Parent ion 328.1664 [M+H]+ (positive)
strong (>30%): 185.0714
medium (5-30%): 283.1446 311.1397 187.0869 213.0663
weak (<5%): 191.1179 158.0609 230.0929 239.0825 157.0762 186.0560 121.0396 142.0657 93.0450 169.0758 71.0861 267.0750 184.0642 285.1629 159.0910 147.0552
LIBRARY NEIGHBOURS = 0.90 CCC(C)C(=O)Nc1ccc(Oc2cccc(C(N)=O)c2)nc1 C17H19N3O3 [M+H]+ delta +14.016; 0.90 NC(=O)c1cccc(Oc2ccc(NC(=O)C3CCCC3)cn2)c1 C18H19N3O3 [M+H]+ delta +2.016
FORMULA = C18H21N3O3
FRAGMENTS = 311.1397 C18H19N2O3+, 283.1446 C17H19N2O2+, 185.0714 C11H9N2O+
RDBE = 10
GROUPS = amide; benzene ring; pyridine
SMILES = CCC(CC)C(=O)Nc1ccc(Oc2cccc(C(N)=O)c2)nc1
INSTRUMENT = Bruker timsTOF Pro 2
COLLISION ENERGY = 40 eV
CCS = 189.2
